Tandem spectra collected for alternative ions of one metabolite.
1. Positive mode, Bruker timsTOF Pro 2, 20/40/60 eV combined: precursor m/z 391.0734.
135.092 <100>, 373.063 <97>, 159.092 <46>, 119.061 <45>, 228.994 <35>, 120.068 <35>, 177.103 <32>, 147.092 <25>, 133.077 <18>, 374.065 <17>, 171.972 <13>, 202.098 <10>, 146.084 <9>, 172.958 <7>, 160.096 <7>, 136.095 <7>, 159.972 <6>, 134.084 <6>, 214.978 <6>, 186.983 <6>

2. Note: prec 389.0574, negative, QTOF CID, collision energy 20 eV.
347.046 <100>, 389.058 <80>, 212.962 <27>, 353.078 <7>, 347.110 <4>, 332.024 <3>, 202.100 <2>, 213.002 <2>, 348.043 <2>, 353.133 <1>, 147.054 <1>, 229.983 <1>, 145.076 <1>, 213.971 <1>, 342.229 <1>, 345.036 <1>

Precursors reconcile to 390.0661 from 391.0734 as [M+H]+, 390.0647 from 389.0574 as [M-H]-.
Which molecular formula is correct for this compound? C18H16Cl2N4O2. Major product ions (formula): from the [M+H]+ precursor, 373.063 C18H15Cl2N4O+; 228.994 C9H7Cl2N2O+; 159.092 C10H11N2+; 135.092 C8H11N2+; 119.061 C7H7N2+. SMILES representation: CC(=O)N(C)c1ccccc1NCc1nnc(-c2ccc(Cl)cc2Cl)o1.
